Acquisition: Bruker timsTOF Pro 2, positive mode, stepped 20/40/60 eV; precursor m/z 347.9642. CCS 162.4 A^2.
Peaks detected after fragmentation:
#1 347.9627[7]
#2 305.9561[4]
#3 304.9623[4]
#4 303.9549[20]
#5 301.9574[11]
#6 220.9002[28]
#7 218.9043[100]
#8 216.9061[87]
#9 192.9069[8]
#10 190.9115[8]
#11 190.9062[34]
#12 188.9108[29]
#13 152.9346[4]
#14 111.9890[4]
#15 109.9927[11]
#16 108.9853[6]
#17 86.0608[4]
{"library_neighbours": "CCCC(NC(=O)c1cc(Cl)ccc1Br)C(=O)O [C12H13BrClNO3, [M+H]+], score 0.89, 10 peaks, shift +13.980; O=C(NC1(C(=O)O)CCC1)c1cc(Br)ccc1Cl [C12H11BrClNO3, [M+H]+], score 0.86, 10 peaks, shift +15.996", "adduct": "[M+H]+", "neutral_mass": "346.9560", "formula": "C12H11BrClNO4", "groups": "carboxylic acid, amide, benzene ring, morpholine, aryl chloride, aryl bromide", "smiles": "O=C(O)C1CN(C(=O)c2cc(Br)ccc2Cl)CCO1", "name": "4-(5-bromo-2-chlorobenzoyl)morpholine-2-carboxylic acid"}
